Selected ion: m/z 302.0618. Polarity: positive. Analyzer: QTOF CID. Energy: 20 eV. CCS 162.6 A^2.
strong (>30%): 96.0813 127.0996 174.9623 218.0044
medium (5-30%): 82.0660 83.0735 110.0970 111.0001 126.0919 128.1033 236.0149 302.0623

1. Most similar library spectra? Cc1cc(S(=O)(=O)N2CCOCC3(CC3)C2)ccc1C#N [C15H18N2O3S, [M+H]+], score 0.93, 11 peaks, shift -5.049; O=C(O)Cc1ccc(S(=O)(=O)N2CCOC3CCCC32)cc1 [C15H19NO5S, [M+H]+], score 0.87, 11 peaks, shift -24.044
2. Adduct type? [M+H]+
3. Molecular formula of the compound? C13H16ClNO3S
4. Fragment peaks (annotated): 236.0149 C8H11ClNO3S+, 218.0044 C8H9ClNO2S+, 174.9623 C6H4ClO2S+, 127.0996 C7H13NO+, 96.0813 C6H10N+
5. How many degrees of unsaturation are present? 6
6. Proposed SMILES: N1(S(=O)(=O)c2ccc(Cl)cc2)CCOC2(CCC2)C1
7. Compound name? 8-(4-chlorobenzenesulfonyl)-5-oxa-8-azaspiro[3.5]nonane
